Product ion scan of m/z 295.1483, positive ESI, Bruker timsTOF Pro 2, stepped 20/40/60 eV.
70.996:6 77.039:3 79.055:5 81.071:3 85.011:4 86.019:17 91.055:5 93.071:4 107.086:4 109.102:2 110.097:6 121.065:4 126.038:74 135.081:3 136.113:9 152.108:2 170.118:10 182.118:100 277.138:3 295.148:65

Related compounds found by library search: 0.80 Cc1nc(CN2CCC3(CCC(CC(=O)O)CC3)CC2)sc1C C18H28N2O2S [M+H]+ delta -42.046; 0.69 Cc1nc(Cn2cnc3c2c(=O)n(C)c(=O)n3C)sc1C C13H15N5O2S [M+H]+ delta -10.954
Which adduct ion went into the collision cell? [M+H]+
Write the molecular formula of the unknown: C15H22N2O2S
Peak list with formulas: 182.118 C10H16NO2+; 170.118 C9H16NO2+; 136.113 C9H14N+; 126.038 C6H8NS+; 110.097 C7H12N+; 93.071 C7H9+; 91.055 C7H7+; 79.055 C6H7+
Tentative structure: C1N(Cc2nc(C)c(C)s2)CC(C(=O)O)C12CCCC2
